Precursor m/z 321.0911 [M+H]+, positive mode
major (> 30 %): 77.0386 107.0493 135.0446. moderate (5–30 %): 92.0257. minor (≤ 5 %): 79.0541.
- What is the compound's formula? C15H16N2O4S
- Assign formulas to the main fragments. 135.0446 C8H7O2+, 107.0493 C7H7O+, 92.0257 C6H4O+, 79.0541 C6H7+, 77.0386 C6H5+
- Suggested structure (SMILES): CCc1nc(NC(=O)c2cccc(OC)c2)sc1C(=O)OC
- What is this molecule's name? methyl 4-ethyl-2-(3-methoxybenzamido)-1,3-thiazole-5-carboxylate
- Instrument: Bruker timsTOF Pro 2
- CE: 40 eV
- CCS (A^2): 175.6
